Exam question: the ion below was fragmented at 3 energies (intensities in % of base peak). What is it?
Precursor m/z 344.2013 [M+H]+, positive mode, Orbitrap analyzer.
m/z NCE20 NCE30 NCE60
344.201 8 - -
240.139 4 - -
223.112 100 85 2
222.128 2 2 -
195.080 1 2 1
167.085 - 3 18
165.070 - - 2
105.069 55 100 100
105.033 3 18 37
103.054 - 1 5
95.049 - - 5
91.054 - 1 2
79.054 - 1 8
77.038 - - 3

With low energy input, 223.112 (C16H15O+) is the prominent product ion; with high energy input, 105.069 (C8H9+) is.
Formula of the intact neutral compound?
C24H25NO
Any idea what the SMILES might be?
CC(c1ccccc1)N1CCC1C(O)(c1ccccc1)c1ccccc1
